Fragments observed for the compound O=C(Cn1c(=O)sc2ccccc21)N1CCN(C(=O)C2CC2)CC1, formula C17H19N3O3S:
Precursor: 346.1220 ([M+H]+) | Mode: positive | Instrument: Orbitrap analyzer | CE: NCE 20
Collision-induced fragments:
Medium:
69.033, 155.118, 278.096, 346.122
Large:
164.016, 192.011
